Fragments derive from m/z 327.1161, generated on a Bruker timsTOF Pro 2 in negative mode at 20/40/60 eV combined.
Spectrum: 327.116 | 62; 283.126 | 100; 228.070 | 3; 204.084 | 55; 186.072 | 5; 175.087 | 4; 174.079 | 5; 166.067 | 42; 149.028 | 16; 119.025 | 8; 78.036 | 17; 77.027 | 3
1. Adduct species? [M-H]-
2. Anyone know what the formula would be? C18H17FN2O3
3. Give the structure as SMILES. O=C(O)c1cc(C(=O)N(Cc2ccc(F)cc2)CC2CC2)ccn1
